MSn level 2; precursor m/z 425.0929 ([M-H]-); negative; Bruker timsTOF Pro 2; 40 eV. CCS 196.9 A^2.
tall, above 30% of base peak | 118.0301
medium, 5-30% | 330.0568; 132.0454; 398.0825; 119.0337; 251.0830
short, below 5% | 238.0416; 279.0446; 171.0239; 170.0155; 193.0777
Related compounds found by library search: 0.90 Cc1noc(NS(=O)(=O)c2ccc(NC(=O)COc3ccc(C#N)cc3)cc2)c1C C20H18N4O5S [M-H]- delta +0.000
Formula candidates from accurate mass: C20H18N4O5S (+0.9 ppm), C12H17ClF6N6O2 (-0.9 ppm), C15H13F3N8O4 (-2.4 ppm), C11H23ClF3N6O2PS (+4.8 ppm), C17H20Cl2N6O3 (+6.5 ppm); 278 CHNOPSFCl formulas within 10 ppm
Which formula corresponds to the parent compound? C20H18N4O5S
Which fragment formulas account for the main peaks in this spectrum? 398.0825 C19H16N3O5S-; 330.0568 C15H12N3O4S-; 251.0830 C15H11N2O2-; 132.0454 C8H6NO-; 118.0301 C7H4NO-
Deduced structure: Cc1noc(NS(=O)(=O)c2ccc(NC(=O)COc3ccccc3C#N)cc2)c1C
Assigned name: 2-(2-cyanophenoxy)-N-{4-[(3,4-dimethyl-1,2-oxazol-5-yl)sulfamoyl]phenyl}acetamide
